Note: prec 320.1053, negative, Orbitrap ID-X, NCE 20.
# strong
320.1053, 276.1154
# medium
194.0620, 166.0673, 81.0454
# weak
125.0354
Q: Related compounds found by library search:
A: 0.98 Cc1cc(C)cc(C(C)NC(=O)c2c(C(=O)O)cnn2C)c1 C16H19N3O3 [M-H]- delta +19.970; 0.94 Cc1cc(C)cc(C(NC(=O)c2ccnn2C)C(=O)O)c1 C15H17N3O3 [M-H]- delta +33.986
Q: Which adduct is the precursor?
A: [M-H]-
Q: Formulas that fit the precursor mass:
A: C15H16FN3O4 (+0.3 ppm), C17H20ClNO3 (-1.9 ppm), C9H22Cl2FN5O2 (-2.7 ppm), C11H20F4NO3P (+2.8 ppm); 27 CHNOPSFCl formulas within 5 ppm
Q: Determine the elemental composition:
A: C15H16FN3O4
Q: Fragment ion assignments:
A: 276.1154 C14H15FN3O2-, 194.0620 C10H9FNO2-, 81.0454 C4H5N2-
Q: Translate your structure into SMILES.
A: COc1ccc(C(C)NC(=O)c2c(C(=O)O)cnn2C)cc1F
